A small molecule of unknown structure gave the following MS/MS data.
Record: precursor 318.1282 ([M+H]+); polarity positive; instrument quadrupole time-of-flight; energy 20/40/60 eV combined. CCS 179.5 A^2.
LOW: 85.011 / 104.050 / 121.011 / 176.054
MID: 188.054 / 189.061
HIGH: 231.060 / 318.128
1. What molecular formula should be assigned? C16H19N3O2S
2. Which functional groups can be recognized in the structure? urea, benzene ring, morpholine, thiazole
3. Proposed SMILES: Cc1nc(-c2ccccc2)sc1CNC(=O)N1CCOCC1
